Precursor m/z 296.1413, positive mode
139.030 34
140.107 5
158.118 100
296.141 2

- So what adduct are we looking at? [M+H]+
- Candidate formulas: C16H22ClNO2 (+0.4 ppm), C14H18FN3O3 (+2.7 ppm), C12H23FNO4P (-2.9 ppm), C11H23Cl2N5 (+3.3 ppm), C13H23ClFNO3 (-3.5 ppm); 11 CHNOPSFCl formulas within 5 ppm
- Candidate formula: C14H18FN3O3
- What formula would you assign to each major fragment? 158.118 C8H16NO2+; 140.107 C8H14NO+; 139.030 C6H4FN2O+
- Hydrogen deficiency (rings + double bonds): 7
- Anyone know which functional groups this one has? carboxylic acid; urea; pyridine; piperidine; aryl fluoride
- In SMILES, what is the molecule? O=C(O)CCC1CCCN(C(=O)Nc2cncc(F)c2)C1
- Instrument: Orbitrap ID-X
- Which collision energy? NCE 20%
